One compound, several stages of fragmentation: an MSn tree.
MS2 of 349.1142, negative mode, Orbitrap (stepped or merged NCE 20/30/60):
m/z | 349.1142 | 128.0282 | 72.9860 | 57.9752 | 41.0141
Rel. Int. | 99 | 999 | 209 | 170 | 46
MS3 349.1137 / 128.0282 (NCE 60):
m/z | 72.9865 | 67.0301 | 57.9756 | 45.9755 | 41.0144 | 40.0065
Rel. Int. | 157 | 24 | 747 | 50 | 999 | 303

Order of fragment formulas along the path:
C16H18FN4O2S-, minus C12H12FNO2 gives C4H6N3S-
1. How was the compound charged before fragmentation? [M-H]-
2. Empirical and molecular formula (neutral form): C16H19FN4O2S
3. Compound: 3-(5-ethyl-1,3,4-thiadiazol-2-yl)-1-[4-(4-fluorophenyl)oxan-4-yl]urea
4. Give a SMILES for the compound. CCc1nnc(NC(=O)NC2(c3ccc(F)cc3)CCOCC2)s1
